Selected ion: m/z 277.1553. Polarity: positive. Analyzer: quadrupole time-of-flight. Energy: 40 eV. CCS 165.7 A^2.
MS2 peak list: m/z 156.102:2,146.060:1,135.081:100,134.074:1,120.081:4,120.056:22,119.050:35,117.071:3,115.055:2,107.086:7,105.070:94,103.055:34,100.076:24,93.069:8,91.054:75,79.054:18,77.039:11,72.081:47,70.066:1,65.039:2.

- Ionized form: [M+H-NH3]+
- Calc. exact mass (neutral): 293.1739
- Calculated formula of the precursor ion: C15H21N2O3+
- Which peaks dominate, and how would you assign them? 135.081 C9H11O+; 105.070 C8H9+; 91.054 C7H7+
- Suggest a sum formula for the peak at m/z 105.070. C8H9+
- What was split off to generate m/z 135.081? C6H10N2O2
- Indicative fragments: 91.054 = benzyl/tropylium, 77.039 = phenyl
- Write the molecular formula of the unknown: C15H23N3O3
- In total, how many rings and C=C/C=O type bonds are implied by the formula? 6
- Functional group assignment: amide, methoxy, urea, benzene ring
- Candidate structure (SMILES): COCc1ccc(CNC(=O)NCC(C)(C)C(N)=O)cc1
